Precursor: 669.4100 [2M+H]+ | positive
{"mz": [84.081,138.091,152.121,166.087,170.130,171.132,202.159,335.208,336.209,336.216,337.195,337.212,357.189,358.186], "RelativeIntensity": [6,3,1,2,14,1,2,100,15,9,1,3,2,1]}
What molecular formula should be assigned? C17H26N4O3. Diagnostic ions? 84.081 = tetrahydropyridinium (piperidine type). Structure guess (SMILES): CCc1noc(CC)c1CC(=O)N1CCCC(N2CCNC2=O)C1. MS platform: Bruker timsTOF Pro 2. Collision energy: 20/40/60 eV combined. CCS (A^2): 251.4.
